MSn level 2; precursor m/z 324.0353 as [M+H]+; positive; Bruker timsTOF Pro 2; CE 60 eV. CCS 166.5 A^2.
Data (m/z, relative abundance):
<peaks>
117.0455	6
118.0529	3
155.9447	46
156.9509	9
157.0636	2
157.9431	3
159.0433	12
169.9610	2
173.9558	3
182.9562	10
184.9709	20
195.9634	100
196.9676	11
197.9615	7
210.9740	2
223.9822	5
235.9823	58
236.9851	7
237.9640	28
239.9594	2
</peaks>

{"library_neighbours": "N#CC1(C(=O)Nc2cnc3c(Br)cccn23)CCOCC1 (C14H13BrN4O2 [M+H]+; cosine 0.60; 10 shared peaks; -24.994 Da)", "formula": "C13H14BrN3O2", "groups": "amide; methoxy; pyridine; imidazole; aryl bromide", "smiles": "COC1(C(=O)Nc2cnc3c(Br)cccn23)CCC1"}
